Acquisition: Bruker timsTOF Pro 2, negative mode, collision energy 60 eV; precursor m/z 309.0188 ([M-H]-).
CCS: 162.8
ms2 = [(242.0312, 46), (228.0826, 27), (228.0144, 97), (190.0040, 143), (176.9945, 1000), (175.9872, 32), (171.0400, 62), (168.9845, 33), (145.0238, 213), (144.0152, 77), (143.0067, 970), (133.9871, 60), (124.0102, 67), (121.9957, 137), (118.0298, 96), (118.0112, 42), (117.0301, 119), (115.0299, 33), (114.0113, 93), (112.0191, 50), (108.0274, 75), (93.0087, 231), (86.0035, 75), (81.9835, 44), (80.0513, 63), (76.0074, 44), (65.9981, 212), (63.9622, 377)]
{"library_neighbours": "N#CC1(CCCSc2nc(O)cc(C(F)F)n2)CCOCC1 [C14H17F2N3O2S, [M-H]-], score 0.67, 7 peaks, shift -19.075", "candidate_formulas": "C10H4F2N6O4 (-0.4 ppm), C10H12F2N2O3S2 (+1.1 ppm), C15H6F4O3 (+2.5 ppm), C21H7FS (+2.7 ppm), C14H11ClO6 (+5.4 ppm); 96 CHNOPSFCl formulas within 10 ppm", "formula": "C10H12F2N2O3S2", "smiles": "O=S1(=O)CC(CCSc2nc(O)cc(C(F)F)n2)C1"}
